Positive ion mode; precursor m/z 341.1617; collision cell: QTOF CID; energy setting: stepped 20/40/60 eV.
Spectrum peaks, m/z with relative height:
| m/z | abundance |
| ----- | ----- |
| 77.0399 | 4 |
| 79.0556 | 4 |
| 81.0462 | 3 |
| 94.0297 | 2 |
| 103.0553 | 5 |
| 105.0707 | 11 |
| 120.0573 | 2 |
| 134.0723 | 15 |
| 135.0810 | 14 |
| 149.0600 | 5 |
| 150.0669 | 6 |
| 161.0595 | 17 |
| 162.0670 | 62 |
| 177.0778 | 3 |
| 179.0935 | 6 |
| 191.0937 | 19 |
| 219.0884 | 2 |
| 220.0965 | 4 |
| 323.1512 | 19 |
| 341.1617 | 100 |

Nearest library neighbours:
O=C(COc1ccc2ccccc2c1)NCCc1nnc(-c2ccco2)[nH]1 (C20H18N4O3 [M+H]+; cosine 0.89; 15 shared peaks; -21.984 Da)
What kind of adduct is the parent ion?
[M+H]+
MolecularFormula:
C18H20N4O3
Q: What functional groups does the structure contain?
amide; benzene ring; furan
Exam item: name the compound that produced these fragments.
2-(2-ethylphenoxy)-N-{2-[5-(furan-2-yl)-4H-1,2,4-triazol-3-yl]ethyl}acetamide
Give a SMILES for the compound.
CCc1ccccc1OCC(=O)NCCc1nnc(-c2ccco2)[nH]1
